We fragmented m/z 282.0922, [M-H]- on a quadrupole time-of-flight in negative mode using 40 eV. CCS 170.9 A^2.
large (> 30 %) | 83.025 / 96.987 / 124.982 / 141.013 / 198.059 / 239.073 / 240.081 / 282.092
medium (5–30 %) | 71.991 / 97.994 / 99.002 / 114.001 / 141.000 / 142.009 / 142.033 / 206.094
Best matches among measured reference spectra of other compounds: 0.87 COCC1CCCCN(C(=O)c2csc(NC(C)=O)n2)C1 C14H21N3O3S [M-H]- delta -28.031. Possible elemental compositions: C12H17N3O3S (+1.5 ppm), C8H16F2N5O2P (-5.3 ppm), C12H17F4NS (-8.1 ppm), C11H20Cl2FN3 (-8.3 ppm), C9H19Cl2N5O (+9.9 ppm); 30 CHNOPSFCl formulas within 10 ppm. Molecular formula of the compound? C12H17N3O3S. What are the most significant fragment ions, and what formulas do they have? 240.081 C10H14N3O2S-; 141.013 C5H5N2OS-; 124.982 C4HN2OS-; 99.002 C3H3N2S-; 96.987 C3HN2S-. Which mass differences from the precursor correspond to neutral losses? C2H2O (ketene) to 240.081. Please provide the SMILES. n1c(C(=O)N2CCC(O)C2(C)C)csc1NC(C)=O.
